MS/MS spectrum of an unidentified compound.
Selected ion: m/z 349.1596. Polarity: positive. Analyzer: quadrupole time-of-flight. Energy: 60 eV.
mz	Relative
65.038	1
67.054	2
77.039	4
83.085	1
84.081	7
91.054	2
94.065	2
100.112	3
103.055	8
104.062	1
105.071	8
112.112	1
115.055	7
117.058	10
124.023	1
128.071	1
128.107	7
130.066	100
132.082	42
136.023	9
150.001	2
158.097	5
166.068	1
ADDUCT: [M+H]+
FORMULA: C18H24N2O3S
SMILES: CCOC(=O)N1CCC(C(=O)N2CCCSc3ccccc32)CC1
